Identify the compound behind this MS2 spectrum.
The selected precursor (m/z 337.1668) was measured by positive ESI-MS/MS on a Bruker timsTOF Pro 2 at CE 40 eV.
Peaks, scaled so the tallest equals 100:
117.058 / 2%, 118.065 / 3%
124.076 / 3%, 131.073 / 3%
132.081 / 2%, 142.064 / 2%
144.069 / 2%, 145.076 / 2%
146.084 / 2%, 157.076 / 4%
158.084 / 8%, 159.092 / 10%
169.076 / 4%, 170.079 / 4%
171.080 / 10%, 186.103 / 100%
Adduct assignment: [M+H]+. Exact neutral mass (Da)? 336.1586. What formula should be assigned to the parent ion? C19H21N4O2+. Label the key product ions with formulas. 186.103 C11H12N3+, 169.076 C11H9N2+, 159.092 C10H11N2+, 158.084 C10H10N2+, 157.076 C10H9N2+, 131.073 C9H9N+, 124.076 C7H10NO+, 118.065 C8H8N+. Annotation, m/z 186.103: C11H12N3+. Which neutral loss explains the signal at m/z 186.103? C8H9NO2. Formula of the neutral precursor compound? C19H20N4O2. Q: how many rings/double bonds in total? 12. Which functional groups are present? amide, methoxy, aniline nitrogen, benzene ring, pyrazole. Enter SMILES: COc1ccccc1NC(=O)CNc1cc(-n2cccn2)ccc1C. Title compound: N-(2-methoxyphenyl)-2-{[2-methyl-5-(1H-pyrazol-1-yl)phenyl]amino}acetamide.
